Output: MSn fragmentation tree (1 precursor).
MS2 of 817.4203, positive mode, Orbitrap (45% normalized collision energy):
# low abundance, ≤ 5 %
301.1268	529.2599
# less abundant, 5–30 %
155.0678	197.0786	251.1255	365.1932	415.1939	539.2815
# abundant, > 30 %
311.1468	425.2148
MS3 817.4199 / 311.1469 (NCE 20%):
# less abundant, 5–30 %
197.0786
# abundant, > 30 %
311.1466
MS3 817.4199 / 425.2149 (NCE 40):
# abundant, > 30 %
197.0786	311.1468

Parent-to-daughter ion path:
C38H66NaO17+, minus C24H42O11 gives C14H24NaO6+
C38H66NaO17+, minus C18H32O9 gives C20H34NaO8+
1. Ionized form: [M+Na]+
2. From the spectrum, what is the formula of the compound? C38H66O17
3. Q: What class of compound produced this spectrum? Hexacarboxylic acids and derivatives
4. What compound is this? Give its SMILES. CCC(C)C(OC(=O)C(OC(=O)C(OC(C)=O)C(C)CC)C(C)CC)C(=O)OC(C(=O)OC(C(=O)OCC(O)C(O)C(O)C(O)CO)C(C)CC)C(C)CC
